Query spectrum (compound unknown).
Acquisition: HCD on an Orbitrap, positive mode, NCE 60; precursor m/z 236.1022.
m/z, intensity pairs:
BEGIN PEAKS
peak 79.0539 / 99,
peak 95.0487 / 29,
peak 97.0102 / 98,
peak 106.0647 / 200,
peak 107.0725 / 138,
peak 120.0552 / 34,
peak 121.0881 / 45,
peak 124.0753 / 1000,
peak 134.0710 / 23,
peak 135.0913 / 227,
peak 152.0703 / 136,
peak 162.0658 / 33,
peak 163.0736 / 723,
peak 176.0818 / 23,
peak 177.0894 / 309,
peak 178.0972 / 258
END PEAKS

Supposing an [M+H]+ ion, M works out to 236.1022 - 1.0073 = 235.0949 Da.
Note: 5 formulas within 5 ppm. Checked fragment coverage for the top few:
C6H14ClN7O +0.4 ppm, 48%
C9H15F2N3S -2.3 ppm, 24%
C11H13N3O3 -3.3 ppm, 97%
C11H16ClF2N +4.2 ppm, 8%
m/z 134.0710 is explained by C11H13N3O3 as C7H8N3+; no subformula of C6H14ClN7O matches it.
Most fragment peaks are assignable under C11H13N3O3, so it is kept (-3.3 ppm, RDBE 7).
Reading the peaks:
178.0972 C9H12N3O+, loss of C2H2O2
177.0894 C9H11N3O+, loss of C2H3O2
163.0736 C8H9N3O+, loss of C3H5O2
162.0658 C8H8N3O+, loss of C3H6O2
Here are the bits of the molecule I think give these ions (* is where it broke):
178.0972 *Oc1nn(C)c2nc(C)cc(C)c12
177.0894 *Oc1nn(C)c2nc(C)cc(C)c12
ID: Cc1cc(C)c2c(OCC(=O)O)nn(C)c2n1  FORMULA: C11H13N3O3
